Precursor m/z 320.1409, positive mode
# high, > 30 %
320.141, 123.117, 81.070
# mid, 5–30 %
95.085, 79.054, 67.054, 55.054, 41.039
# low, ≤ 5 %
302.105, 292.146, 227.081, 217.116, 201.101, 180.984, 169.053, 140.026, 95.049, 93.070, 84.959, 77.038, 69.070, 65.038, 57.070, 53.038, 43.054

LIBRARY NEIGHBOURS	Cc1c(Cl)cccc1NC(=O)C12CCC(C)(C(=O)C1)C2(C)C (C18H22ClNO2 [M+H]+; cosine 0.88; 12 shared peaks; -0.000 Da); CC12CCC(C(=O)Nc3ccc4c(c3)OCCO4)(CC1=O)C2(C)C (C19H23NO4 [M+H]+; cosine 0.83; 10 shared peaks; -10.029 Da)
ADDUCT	[M+H]+
FORMULA	C18H22ClNO2
FRAGMENTS	123.117 C9H15+, 81.070 C6H9+, 79.054 C6H7+, 67.054 C5H7+, 41.039 C3H5+
DIAGNOSTIC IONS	57.070 = butyl cation
SMILES	Cc1ccc(NC(=O)C23CCC(C)(C(=O)C2)C3(C)C)cc1Cl
NAME	N-(3-chloro-4-methylphenyl)-4,7,7-trimethyl-3-oxobicyclo[2.2.1]heptane-1-carboxamide
INSTRUMENT	Orbitrap ID-X, MSn scans merged into one pseudo-MS2
COLLISION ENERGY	NCE 20/40/45/60 merged
